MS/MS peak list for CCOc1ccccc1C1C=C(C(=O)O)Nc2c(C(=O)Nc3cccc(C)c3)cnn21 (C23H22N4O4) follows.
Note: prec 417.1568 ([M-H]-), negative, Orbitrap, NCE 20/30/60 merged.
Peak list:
masses = [200.0819, 67.0295, 373.1661, 251.0929, 417.1560, 118.0404, 106.0657, 214.0851, 327.1243, 93.0339, 225.0772, 91.0295, 50.0031]
heights = [100, 60, 21, 16, 12, 8, 5, 3, 3, 3, 2, 2, 2]
